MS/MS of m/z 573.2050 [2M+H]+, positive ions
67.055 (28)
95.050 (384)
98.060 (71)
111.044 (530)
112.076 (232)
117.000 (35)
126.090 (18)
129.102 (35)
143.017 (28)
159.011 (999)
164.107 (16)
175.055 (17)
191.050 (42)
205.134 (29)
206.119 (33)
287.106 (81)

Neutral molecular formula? C12H18N2O4S
Assigned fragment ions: 287.106 C12H19N2O4S+, 159.011 C6H7O3S+, 112.076 C6H10NO+, 98.060 C5H8NO+, 95.050 C6H7O+
Structure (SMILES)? Cc1cc(S(=O)(=O)NCC2(C)CCC(=O)N2)c(C)o1
Instrument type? Bruker timsTOF Pro 2
Which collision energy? 60 eV
Collision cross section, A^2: 228.4
